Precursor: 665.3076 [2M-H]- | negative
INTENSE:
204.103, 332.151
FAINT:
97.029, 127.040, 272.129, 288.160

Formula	C18H23NO5
Precursor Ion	C36H45N2O10-
Smiles	O=C(O)CC1(NC(=O)c2ccc(C3CCOCC3)cc2)CCOC1
Instrument	Bruker timsTOF Pro 2
Collision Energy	60 eV
Ccs	256.3
